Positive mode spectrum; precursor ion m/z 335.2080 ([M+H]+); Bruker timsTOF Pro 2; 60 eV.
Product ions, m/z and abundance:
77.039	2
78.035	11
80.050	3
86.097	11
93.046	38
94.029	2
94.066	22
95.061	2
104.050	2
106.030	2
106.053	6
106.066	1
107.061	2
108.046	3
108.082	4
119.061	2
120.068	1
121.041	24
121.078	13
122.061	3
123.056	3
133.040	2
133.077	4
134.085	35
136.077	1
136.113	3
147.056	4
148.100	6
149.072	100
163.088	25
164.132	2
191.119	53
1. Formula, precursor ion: C17H27N4O3+
2. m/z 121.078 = C7H9N2+
3. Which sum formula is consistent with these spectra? C17H26N4O3
4. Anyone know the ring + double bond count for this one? 7
5. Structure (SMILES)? CCCN(CC)c1ccc(C(=O)N2CC(OC)CC2C(N)=O)cn1
6. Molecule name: (2S,4S)-1-{6-[ethyl(propyl)amino]pyridine-3-carbonyl}-4-methoxypyrrolidine-2-carboxamide
